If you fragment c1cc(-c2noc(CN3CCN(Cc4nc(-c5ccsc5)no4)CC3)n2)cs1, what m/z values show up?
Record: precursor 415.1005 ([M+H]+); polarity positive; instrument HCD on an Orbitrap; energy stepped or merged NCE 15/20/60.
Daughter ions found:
56.0493=2 <C3H6N+>
70.0648=5 <C4H8N+>
82.0648=8 <C5H8N+>
83.0601=7 <C4H7N2+>
96.0679=2 <C5H8N2+>
97.0757=6 <C5H9N2+>
98.0835=17 <C5H10N2+>
111.0914=52 <C6H11N2+>
137.0165=12 <C6H5N2S+>
263.0963=100 <C12H15N4OS+>
415.1008=3 <C18H19N6O2S2+>
